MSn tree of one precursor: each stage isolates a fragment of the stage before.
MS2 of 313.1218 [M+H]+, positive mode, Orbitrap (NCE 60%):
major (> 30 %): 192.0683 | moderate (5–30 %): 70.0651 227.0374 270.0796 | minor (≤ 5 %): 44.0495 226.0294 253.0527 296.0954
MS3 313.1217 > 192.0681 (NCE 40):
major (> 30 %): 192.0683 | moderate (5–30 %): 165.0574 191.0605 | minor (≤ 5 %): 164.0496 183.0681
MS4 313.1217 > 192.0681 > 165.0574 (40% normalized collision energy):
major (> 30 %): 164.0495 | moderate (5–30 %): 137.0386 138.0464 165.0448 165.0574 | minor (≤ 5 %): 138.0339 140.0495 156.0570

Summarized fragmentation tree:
C17H18ClN4+ -(C4H10ClN2)-> C13H8N2+ -(CHN)-> C12H7N+
formula	C17H17ClN4
class	Benzodiazepines / Dibenzodiazepines
smiles	Clc1ccc2c(c1)N=C(N1CCNCC1)c1ccccc1N2
name	N-Desmethylclozapine
